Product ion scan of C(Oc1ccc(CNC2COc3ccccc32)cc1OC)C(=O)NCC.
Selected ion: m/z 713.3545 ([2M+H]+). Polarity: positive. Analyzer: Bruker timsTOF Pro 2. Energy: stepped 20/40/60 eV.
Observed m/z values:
86.0598   7 "C4H8NO+" | 119.0505   4 "C8H7O+" | 222.1140   100 "C12H16NO3+" | 239.1399   26 "C12H19N2O3+" | 240.1384   2 "C16H18NO+" | 357.1807   3 "C20H25N2O4+"
CCS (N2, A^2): 261.6
